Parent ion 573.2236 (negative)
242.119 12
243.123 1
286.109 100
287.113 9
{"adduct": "[2M-H]-", "neutral_mass": "287.1158", "formula": "C16H17NO4", "groups": "carboxylic acid; amide; benzene ring; furan", "smiles": "c1cc(C)c(CN(C)C(=O)c2cc(C(=O)O)co2)cc1C", "instrument": "Bruker timsTOF Pro 2", "collision_energy": "20 eV", "ccs": "238.8"}
